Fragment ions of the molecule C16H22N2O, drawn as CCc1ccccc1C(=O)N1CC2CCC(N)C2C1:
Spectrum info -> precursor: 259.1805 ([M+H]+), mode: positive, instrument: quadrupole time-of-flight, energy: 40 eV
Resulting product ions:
133.065 999 C9H9O+
115.055 125 C9H7+
105.070 574 C8H9+
103.055 121 C8H7+
91.055 81 C7H7+
79.055 121 C6H7+
77.040 89 C6H5+
Ion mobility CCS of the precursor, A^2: 163.1
